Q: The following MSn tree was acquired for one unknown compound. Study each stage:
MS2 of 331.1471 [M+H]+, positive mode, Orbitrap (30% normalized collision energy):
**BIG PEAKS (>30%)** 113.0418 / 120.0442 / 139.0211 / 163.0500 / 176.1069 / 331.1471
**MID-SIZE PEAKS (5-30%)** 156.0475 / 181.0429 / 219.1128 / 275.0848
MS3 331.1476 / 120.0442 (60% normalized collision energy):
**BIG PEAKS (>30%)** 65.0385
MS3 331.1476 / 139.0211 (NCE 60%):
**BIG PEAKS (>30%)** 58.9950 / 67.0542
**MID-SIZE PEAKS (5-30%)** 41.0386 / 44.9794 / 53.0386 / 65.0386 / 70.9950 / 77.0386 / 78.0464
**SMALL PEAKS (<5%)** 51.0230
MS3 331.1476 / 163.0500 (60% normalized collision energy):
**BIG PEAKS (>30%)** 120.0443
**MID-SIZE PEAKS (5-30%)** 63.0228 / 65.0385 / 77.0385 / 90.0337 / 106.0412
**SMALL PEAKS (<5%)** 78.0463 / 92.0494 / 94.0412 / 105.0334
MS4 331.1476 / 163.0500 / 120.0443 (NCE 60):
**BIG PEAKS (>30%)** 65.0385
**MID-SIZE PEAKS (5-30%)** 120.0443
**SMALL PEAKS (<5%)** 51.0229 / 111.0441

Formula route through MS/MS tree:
C18H23N2O2S+, minus C11H17NOS gives C7H6NO+
C18H23N2O2S+, minus C11H16N2O gives C7H7OS+
C18H23N2O2S+, minus C10H16S gives C8H7N2O2+, minus CHNO gives C7H6NO+
- Which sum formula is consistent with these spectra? C18H22N2O2S
- Candidate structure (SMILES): Cc1scc(C(=O)NN=Cc2ccc(OCC(C)C)cc2)c1C
